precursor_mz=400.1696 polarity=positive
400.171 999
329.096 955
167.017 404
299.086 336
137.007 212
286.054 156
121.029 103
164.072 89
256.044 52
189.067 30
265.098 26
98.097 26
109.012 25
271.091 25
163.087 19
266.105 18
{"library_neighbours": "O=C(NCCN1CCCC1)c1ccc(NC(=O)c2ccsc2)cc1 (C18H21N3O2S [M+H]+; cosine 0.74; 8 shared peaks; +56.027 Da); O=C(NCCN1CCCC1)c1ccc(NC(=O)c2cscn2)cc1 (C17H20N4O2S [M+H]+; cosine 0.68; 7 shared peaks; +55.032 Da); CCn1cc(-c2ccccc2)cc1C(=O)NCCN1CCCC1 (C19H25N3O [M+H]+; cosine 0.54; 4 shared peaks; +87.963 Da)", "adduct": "[M+H]+", "formula": "C21H25N3O3S", "groups": "amide, tertiary amine, benzene ring, pyrrolidine, thiophene", "smiles": "O=C(NCCN1CCCC1)c1ccc(NC(=O)c2cc3c(s2)CCOC3)cc1", "name": "N-(4-{[2-(pyrrolidin-1-yl)ethyl]carbamoyl}phenyl)-4H,6H,7H-thieno[3,2-c]pyran-2-carboxamide", "instrument": "Bruker timsTOF Pro 2", "collision_energy": "20/40/60 eV combined", "ccs": "213.4"}
